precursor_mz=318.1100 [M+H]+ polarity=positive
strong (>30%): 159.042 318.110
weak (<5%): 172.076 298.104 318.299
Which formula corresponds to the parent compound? C18H14F3NO
Annotated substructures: benzene ring; pyridine; trifluoromethyl
Suggested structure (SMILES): Cc1cc(=O)n(Cc2cccc(C(F)(F)F)c2)c2ccccc12
Instrument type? Orbitrap ID-X
Energy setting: NCE 20%
